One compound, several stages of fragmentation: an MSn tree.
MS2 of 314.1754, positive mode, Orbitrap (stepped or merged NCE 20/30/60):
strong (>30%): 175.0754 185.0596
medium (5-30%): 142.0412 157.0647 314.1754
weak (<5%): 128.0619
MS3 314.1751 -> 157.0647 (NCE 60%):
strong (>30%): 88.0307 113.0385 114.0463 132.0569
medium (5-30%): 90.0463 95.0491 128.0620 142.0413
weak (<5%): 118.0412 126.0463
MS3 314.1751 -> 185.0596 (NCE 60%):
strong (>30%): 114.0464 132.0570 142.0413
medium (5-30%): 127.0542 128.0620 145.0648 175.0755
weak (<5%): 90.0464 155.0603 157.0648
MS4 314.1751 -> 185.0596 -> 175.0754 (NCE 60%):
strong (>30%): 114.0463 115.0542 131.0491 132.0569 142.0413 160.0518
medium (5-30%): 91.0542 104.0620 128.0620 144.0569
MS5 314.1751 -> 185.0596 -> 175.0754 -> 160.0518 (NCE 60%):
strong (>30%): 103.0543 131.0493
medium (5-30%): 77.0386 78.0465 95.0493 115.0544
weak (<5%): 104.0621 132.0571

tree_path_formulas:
C19H24NO3+ -(C8H15NO2)-> C11H9O+
C19H24NO3+ -(C7H15NO)-> C12H9O2+
ADDUCT: [M+H]+
FORMULA: C19H23NO3
SMILES: COCC1CCN(C(=O)c2ccc3ccc(OC)cc3c2)CC1
